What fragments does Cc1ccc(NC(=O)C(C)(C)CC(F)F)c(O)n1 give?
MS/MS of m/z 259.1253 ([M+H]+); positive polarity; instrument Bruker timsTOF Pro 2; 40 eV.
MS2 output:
135.056;100|125.071;42|117.045;29|107.062;70|105.045;2|92.038;4|90.034;5|87.061;10|80.050;11|67.055;5|61.045;2
CCS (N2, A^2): 155.0
